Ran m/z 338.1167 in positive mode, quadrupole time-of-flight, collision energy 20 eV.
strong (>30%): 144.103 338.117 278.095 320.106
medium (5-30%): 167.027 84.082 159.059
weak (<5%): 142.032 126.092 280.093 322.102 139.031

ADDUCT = [M+H]+
PRECURSOR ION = C17H21ClNO4+
FRAGMENTS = 320.106 C17H19ClNO3+; 278.095 C15H17ClNO2+; 144.103 C7H14NO2+
NEUTRAL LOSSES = H2O (water) to 320.106, C2H4O2 (acetic acid) to 278.095
DIAGNOSTIC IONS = 84.082 = tetrahydropyridinium (piperidine type)
FORMULA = C17H20ClNO4
RDBE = 8
GROUPS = carboxylic acid; amide; benzene ring; piperidine; aryl chloride
SMILES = O=C(O)CC1CCCCN1C(=O)Cc1cc(Cl)cc2c1OCC2
